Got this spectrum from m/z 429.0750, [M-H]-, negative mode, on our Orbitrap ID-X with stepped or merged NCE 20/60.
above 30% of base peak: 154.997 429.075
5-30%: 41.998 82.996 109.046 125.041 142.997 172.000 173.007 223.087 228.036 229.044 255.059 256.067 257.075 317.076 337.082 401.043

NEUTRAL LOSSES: C2H4 (ethylene) to 401.043
FORMULA: C21H19FN2O3S2
RDBE: 13
GROUPS: amide, aniline nitrogen, sulfonamide, benzene ring, thiophene, aryl fluoride
SMILES: c12cc(NS(=O)(=O)c3ccc(F)cc3C)ccc1CCCN2C(=O)c1cccs1
